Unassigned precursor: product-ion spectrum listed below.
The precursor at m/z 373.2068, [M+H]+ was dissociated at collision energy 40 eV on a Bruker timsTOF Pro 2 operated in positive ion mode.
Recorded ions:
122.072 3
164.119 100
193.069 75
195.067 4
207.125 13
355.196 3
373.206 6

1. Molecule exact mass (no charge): 372.1984
2. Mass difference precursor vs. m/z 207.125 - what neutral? C10H14S
3. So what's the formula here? C20H28N4OS
4. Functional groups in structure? amide, thiophene
5. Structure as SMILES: O=C(NCCc1nnc2n1CCCCC2)c1cc2c(s1)CCCCCC2
